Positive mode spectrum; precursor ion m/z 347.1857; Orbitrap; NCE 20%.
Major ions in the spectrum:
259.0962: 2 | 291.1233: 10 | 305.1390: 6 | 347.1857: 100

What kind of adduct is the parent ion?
[M+H]+
Monoisotopic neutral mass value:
346.1780
Peak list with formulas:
305.1390 C17H21O5+
Chemical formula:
C20H26O5
What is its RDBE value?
8
Class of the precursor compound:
Coumarins and derivatives
Structure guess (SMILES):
C=CC(C)(C)c1cc2cc(CC(O)C(C)(C)O)c(OC)cc2oc1=O
Can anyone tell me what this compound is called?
Swietenocoumarin I
